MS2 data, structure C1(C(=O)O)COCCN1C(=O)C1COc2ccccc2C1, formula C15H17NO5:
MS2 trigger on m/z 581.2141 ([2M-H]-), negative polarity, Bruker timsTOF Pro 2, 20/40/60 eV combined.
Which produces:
```text
MZ:290.103, i:1.00
MZ:159.045, i:0.24
MZ:246.113, i:0.19
MZ:133.066, i:0.18
MZ:177.055, i:0.15
MZ:130.051, i:0.10
MZ:131.050, i:0.02
MZ:86.061, i:0.02
```
Collision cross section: 227.2
